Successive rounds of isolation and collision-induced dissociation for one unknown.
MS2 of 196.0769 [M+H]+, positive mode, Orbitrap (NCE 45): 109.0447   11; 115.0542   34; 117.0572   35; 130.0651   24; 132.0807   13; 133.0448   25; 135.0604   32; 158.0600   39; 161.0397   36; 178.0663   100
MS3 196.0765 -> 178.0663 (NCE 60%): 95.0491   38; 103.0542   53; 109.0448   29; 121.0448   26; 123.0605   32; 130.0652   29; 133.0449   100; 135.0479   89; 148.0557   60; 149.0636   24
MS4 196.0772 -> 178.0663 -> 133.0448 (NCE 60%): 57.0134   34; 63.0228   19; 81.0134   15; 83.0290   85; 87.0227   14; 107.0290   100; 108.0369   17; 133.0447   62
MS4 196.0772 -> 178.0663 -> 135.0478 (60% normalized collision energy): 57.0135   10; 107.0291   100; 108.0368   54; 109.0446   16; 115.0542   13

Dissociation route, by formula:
C10H11FNO2+ -(H2O)-> C10H9FNO+ -(CH3NO)-> C9H6F+
C10H11FNO2+ -(H2O)-> C10H9FNO+ -(C2H3O)-> C8H6FN+
FORMULA	C10H10FNO2
SMILES	O=C(O)c1ccc(F)c2c1CNCC2
